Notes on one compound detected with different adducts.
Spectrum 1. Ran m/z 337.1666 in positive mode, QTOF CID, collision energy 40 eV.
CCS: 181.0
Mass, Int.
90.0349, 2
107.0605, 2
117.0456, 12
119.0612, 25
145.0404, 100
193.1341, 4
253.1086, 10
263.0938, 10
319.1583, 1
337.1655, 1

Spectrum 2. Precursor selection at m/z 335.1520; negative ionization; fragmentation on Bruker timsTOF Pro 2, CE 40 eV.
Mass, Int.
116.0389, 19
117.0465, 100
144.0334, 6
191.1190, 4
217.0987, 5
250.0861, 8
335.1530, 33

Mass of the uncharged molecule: 336.1593 from 337.1666 as [M+H]+, 336.1593 from 335.1520 as [M-H]-.
1. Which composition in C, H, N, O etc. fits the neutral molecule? C19H20N4O2
2. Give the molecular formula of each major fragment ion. from the [M+H]+ precursor, 263.0938 C15H11N4O+; 253.1086 C14H13N4O+; 145.0404 C8H5N2O+; 119.0612 C7H7N2+; 117.0456 C7H5N2+
3. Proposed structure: C(C)(C)(C)C(=O)Nc1ccc(NC(=O)c2ccc3[nH]cnc3c2)cc1
